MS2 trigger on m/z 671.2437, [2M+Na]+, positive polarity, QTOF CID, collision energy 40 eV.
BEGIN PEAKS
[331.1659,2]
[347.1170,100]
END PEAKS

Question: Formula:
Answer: C19H17FN2O2
Question: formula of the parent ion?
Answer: C38H34F2N4NaO4+
